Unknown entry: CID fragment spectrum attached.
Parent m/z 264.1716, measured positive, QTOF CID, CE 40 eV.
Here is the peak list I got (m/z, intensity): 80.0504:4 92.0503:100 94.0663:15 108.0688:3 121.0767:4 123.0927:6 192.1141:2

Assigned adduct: [M+H]+. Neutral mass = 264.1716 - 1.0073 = 263.1643 Da.
Got 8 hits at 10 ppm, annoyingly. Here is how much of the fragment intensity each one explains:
C7H21N9S +1.0 ppm, 22%
C14H21N3O2 +3.6 ppm, 100%
C7H18FN9O +9.5 ppm, 22%
On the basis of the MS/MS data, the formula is C14H21N3O2 (+3.6 ppm; 6 rings and double bonds).
Fragment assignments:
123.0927 C7H11N2+, loss of C7H11NO2
121.0767 C7H9N2+, loss of C7H13NO2
94.0663 C6H8N+, loss of C8H14N2O2
92.0503 C6H6N+, loss of C8H16N2O2
80.0504 C5H6N+, loss of C9H16N2O2
Fragmentation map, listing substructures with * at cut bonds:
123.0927 *N(C)Cc1cccnc1
121.0767 *N(C)Cc1cccnc1
94.0663 *Cc1cccnc1
92.0503 *Cc1cccnc1
Best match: COCC1CCC1NC(=O)N(C)Cc1cccnc1 [C14H21N3O2]
